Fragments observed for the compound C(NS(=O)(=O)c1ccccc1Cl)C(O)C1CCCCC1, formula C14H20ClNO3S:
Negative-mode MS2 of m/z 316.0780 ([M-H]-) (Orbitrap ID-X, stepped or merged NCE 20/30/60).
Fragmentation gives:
[77.965,5]; [90.034,3]
[98.931,2]; [126.011,15]
[126.995,7]; [141.001,2]
[174.962,8]; [189.973,38]
[280.101,9]; [316.078,100]
